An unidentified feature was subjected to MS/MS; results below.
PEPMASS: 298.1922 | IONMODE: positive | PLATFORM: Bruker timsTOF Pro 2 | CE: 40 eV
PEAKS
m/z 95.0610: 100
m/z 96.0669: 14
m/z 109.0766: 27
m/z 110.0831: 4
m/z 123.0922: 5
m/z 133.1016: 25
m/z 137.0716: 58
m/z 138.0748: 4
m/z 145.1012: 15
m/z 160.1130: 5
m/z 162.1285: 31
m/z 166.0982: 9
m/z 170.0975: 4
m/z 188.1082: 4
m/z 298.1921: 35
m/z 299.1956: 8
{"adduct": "[M+H]+", "neutral_mass": "297.1841", "precursor_ion": "C18H24N3O+", "fragments": "166.0982 C8H12N3O+; 162.1285 C11H16N+; 160.1130 C11H14N+; 145.1012 C11H13+; 137.0716 C7H9N2O+; 133.1016 C10H13+; 109.0766 C6H9N2+; 95.0610 C5H7N2+", "formula": "C18H23N3O", "rdbe": "9", "groups": "amide; benzene ring; imidazole", "smiles": "Cc1cc(C)c2c(c1)CCN(C(=O)CCc1cncn1C)C2"}
